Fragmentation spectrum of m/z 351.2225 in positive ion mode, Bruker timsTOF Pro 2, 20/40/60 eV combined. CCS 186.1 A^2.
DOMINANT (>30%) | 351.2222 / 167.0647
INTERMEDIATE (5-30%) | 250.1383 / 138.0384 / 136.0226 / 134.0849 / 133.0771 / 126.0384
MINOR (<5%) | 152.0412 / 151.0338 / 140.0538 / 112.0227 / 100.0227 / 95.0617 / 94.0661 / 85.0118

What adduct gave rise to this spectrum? [M+H]+. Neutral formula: C18H30N4OS. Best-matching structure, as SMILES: CN(c1nc(CN2CCCCC2C(=O)NC(C)(C)C)cs1)C1CC1.
